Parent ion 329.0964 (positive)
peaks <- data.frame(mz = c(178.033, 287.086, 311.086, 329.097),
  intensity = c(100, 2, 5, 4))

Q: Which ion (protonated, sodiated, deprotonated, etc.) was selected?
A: [M+H]+
Q: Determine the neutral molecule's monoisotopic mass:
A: 328.0882
Q: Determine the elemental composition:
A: C17H16N2O3S
Q: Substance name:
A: N-(2-{[5-methyl-2-(thiophen-2-yl)-1,3-oxazol-4-yl]methoxy}phenyl)acetamide
Q: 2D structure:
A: CC(=O)Nc1ccccc1OCc1nc(-c2cccs2)oc1C
Q: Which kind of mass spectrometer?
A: Bruker timsTOF Pro 2
Q: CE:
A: 20 eV
Q: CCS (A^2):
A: 171.2
